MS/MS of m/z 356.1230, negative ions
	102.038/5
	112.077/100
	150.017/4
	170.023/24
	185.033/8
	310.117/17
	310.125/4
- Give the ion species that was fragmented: [M+HCOO]-
- Give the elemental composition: C15H16F3N3O
- Main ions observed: 310.117 C15H15F3N3O-; 185.033 C8H4F3N2-; 170.023 C8H3F3N-; 112.077 C6H10NO-
- What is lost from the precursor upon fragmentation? CH2O2 (formic acid from the adduct) to 310.117
- What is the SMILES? CC(=O)NC1CCN(c2ccc(C#N)c(C(F)(F)F)c2)CC1
- Instrument: Bruker timsTOF Pro 2
- Which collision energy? 40 eV
- CCS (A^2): 181.8
